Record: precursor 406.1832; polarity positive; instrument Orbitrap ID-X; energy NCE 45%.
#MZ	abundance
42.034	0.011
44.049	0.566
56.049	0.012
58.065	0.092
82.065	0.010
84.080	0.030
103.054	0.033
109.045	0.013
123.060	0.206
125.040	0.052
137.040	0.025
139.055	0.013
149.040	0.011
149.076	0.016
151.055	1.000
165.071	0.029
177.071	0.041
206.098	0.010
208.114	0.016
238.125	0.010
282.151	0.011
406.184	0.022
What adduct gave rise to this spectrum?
[M+H]+
Give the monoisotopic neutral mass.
405.1752
Formula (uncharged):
C22H25F2NO4
Precursor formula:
C22H26F2NO4+
Compound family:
Organoheterocyclic compounds > Benzopyrans > 1-benzopyrans
What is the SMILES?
OC(CNCC(O)C1CCc2cc(F)ccc2O1)C1CCc2cc(F)ccc2O1
Which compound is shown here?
Levonebivolol
